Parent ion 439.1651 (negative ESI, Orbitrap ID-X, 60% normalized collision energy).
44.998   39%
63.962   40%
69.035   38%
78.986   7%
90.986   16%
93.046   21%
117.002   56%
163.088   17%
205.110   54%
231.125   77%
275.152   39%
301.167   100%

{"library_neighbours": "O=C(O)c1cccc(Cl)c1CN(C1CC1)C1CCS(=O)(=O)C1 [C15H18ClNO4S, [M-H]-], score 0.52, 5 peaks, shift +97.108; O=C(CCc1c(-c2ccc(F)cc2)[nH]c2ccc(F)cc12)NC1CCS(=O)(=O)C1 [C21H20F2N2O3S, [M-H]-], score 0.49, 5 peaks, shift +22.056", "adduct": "[M+HCOO]-", "formula": "C18H26N4O4S", "groups": "amide; sulfone; tertiary amine; pyridine; piperazine", "smiles": "CC(C)C(=O)Nc1cc(C(=O)N2CCN(C3CCS(=O)(=O)C3)CC2)ccn1"}
